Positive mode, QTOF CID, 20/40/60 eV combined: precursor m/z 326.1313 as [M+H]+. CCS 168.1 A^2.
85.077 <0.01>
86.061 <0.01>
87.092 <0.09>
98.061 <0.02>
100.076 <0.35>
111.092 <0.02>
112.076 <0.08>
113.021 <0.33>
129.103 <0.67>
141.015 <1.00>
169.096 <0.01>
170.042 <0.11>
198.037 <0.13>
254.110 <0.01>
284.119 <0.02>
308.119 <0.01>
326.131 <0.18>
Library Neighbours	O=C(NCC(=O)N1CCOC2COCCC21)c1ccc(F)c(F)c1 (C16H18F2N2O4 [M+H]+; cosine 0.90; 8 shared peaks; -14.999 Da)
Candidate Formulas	C15H17F2N3O3 (+0.7 ppm), C12H22Cl2FN5 (+1.2 ppm), C10H15N9O4 (-2.1 ppm), C20H20ClNO (+2.1 ppm), C13H16F5N3O (+8.2 ppm); 46 CHNOPSFCl formulas within 10 ppm
Formula	C15H17F2N3O3
Fragments	198.037 C9H6F2NO2+, 141.015 C7H3F2O+, 129.103 C6H13N2O+, 113.021 C6H3F2+, 100.076 C5H10NO+
Smiles	CN1CCN(C(=O)CNC(=O)c2ccc(F)c(F)c2)CCC1=O
Name	3,4-difluoro-N-[2-(4-methyl-5-oxo-1,4-diazepan-1-yl)-2-oxoethyl]benzamide
